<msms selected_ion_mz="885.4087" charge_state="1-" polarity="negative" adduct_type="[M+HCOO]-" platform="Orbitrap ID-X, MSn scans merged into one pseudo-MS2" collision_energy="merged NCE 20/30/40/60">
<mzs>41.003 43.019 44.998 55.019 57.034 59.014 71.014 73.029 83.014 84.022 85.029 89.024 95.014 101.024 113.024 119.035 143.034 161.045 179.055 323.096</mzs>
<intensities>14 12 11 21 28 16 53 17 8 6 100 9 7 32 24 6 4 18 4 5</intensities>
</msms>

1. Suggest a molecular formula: C42H64O17
2. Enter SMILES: C(OC1OC(CO)C(O)C(O)C1O)C1OC(OC2C(C)OC(OC3CCC4(C)C(CCC56CCC(C7=CC(=O)OC7)C(C)(CCC54)C6=O)C3)CC2OC)C(O)C(O)C1O
